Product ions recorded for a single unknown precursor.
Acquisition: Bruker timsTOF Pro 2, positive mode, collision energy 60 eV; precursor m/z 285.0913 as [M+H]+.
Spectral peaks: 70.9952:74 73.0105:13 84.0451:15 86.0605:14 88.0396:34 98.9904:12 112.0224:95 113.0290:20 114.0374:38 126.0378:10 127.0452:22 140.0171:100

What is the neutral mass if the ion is [M+H]+? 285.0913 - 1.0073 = 284.0840 Da.
At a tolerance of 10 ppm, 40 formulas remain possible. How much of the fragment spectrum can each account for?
C12H16N2O4S +3.3 ppm, 100%
C10H13FN6OS -5.4 ppm, 100%
C12H17ClN4S -7.8 ppm, 86%
C7H14F2N6O2S -9.4 ppm, 100%
Tied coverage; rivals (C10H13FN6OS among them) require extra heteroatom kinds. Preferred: C12H16N2O4S, +3.3 ppm, RDBE 6.
My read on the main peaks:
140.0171 C6H6NOS+, loss of C6H11NO3
114.0374 C5H8NS+, loss of C7H9NO4
112.0224 C5H6NS+, loss of C7H11NO4
88.0396 C3H6NO2+, loss of C9H11NO2S
84.0451 C4H6NO+, loss of C8H11NO3S
Fragment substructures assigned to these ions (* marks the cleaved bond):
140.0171 *C(=O)c1sc(C)nc1C
114.0374 *c1sc(C)nc1C
112.0224 *c1sc(C)nc1C
84.0451 *C1CN(*)CCO1
Structure: Cc1nc(C)c(C(=O)N2CCOC(CC(=O)O)C2)s1 (C12H16N2O4S).
